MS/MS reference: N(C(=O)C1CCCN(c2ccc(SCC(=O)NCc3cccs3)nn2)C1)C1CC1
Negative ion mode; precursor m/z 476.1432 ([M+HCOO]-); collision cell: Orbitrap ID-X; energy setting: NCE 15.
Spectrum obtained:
High, > 30 %: 430.1336, 44.9976. Mid, 5–30 %: 476.1416, 243.0604.
